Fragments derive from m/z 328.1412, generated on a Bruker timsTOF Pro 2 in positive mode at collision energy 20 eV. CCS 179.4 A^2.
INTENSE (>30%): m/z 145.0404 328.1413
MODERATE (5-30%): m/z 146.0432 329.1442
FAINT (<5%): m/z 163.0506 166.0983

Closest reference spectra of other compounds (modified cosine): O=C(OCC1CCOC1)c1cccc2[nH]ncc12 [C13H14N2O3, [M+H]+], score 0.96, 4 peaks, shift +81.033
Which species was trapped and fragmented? [M+H]+
Elemental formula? C16H17N5O3
What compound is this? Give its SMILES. O(c1cnn(C)c1)C1CN(C(=O)c2cccc3cn[nH]c23)CC1O
